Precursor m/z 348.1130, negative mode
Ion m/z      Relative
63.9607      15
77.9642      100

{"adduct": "[M-H]-", "candidate_formulas": "C10H20ClN9OS (+0.8 ppm), C15H19N5O3S (-1.7 ppm), C12H26ClF2N3S2 (-6.3 ppm), C10H25ClFN5OS2 (+8.5 ppm), C10H25FN3O5PS (-9.7 ppm); 81 CHNOPSFCl formulas within 10 ppm", "formula": "C15H19N5O3S", "precursor_ion": "C15H18N5O3S-", "rdbe": "9", "smiles": "Cn1cc(C(=O)N2CCN(S(N)(=O)=O)CC2)c(-c2ccccc2)n1", "instrument": "Bruker timsTOF Pro 2", "collision_energy": "60 eV", "ccs": "203.6"}
